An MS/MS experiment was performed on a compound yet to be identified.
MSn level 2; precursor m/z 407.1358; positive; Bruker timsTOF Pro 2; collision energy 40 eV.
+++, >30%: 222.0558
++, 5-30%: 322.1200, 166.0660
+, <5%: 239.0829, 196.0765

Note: [M+H]+ assumed; M = 407.1358 - 1.0073 = 406.1285 Da.
Within 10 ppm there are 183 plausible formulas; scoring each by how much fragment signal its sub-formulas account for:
C14H18N10O3S +0.3 ppm, 100%
C18H19FN4O6 -0.8 ppm, 100%
C22H14N8O -1.3 ppm, 100%
C17H14F4N8 +1.9 ppm, 100%
C21H18N4O5 +2.0 ppm, 100%
The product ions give C21H18N4O5 and C22H14N8O the same support; formula: C21H18N4O5 (+2.0 ppm, RDBE 15).
Main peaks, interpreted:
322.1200 C18H16N3O3+, loss of C3H3NO2
222.0558 C14H8NO2+, loss of C7H11N3O3
166.0660 C12H8N+, loss of C9H11N3O5
Candidate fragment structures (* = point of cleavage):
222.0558 *C(=O)c1ccc2nc(-c3ccccc3)oc2c1
Taken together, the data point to N-[3-(3-methyl-2,4,5-trioxoimidazolidin-1-yl)propyl]-2-phenyl-1,3-benzoxazole-6-carboxamide (C21H18N4O5; C1(=O)C(=O)N(C)C(=O)N1CCCNC(=O)c1ccc2nc(-c3ccccc3)oc2c1).
